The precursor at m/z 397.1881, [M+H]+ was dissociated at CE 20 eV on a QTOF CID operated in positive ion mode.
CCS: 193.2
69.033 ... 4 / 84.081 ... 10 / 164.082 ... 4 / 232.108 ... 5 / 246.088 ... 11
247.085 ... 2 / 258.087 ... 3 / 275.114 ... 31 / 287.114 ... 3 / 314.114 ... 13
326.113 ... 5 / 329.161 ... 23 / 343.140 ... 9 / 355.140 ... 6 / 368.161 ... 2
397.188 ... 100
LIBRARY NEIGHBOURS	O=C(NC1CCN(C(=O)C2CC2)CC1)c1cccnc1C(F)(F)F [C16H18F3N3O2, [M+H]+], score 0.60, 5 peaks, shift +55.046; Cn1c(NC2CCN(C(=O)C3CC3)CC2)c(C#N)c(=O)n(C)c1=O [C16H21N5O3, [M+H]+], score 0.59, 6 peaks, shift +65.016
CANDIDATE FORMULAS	C18H31ClF2N2OS (-1.4 ppm), C19H29N2O5P (-1.5 ppm), C21H24N4O4 (+2.7 ppm), C16H30FN2O6P (-4.4 ppm), C23H31Cl2F (+5.4 ppm); 100 CHNOPSFCl formulas within 10 ppm
FORMULA	C21H24N4O4
FRAGMENTS	329.161 C17H21N4O3+; 314.114 C16H16N3O4+; 275.114 C13H15N4O3+; 246.088 C12H12N3O3+; 84.081 C5H10N+
SMILES	O=C(Nc1ccc(OCc2noc(C3CC3)n2)cc1)C1CC(=O)N(CC2CC2)C1
